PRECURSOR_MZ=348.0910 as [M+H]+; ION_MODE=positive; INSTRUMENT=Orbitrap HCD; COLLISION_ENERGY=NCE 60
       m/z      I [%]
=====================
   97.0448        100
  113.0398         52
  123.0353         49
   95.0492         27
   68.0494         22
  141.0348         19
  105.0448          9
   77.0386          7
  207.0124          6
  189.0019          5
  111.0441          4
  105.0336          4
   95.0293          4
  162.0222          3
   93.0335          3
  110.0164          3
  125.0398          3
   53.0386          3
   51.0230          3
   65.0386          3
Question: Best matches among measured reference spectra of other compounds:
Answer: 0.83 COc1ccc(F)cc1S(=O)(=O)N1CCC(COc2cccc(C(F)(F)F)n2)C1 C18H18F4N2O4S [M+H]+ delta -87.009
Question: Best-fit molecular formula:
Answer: C14H18FNO6S
Question: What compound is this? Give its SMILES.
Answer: COC(=O)C1CC(OC)CN1S(=O)(=O)c1cc(F)ccc1OC
Question: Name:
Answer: methyl 1-((5-fluoro-2-methoxyphenyl)sulfonyl)-4-methoxypyrrolidine-2-carboxylate
